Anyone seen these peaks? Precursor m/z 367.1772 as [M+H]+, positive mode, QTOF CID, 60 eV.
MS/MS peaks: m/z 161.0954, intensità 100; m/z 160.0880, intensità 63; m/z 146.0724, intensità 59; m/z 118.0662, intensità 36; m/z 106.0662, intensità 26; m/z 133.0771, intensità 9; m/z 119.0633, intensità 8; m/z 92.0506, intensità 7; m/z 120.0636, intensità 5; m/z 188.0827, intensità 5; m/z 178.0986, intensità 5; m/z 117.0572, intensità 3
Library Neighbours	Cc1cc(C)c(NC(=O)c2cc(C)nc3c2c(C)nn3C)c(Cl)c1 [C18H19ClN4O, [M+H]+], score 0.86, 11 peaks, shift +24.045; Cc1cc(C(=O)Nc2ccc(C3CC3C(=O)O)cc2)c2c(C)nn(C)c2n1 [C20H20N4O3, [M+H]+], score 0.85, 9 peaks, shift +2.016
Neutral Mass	366.1692
Formula	C20H22N4O3
Rdbe	12
Smiles	Cc1cc(C(=O)Nc2ccc(CC(C)C(=O)O)cc2)c2c(C)nn(C)c2n1
